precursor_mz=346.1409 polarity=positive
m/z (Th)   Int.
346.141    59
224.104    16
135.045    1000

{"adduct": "[M+H]+", "neutral_mass": "345.1325", "candidate_formulas": "C18H23N3S2 (+0.8 ppm), C17H19N3O5 (+3.3 ppm), C9H24ClN7O3S (-3.9 ppm), C17H19F4NO2 (-4.5 ppm); 61 CHNOPSFCl formulas within 10 ppm", "formula": "C17H19N3O5", "diagnostic_ions": "135.045 = methylenedioxybenzyl or methoxybenzoyl", "smiles": "COC(=O)c1c(C)nn(CC(=O)NCc2ccc3c(c2)OCO3)c1C", "instrument": "Bruker timsTOF Pro 2", "collision_energy": "20 eV"}
